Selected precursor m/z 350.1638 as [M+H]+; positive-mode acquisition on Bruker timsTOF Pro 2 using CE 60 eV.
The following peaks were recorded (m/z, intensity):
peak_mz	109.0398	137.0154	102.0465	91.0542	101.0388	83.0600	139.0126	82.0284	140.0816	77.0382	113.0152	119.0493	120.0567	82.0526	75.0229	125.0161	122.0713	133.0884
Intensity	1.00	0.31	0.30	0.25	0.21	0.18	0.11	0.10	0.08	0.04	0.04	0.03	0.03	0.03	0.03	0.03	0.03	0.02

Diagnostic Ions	91.0542 = benzyl/tropylium; 77.0382 = phenyl
Formula	C18H24ClN3O2
Rdbe	8
Smiles	Cc1nn(C(C)(C)C)cc1C(=O)N(C)C(CO)c1ccc(Cl)cc1
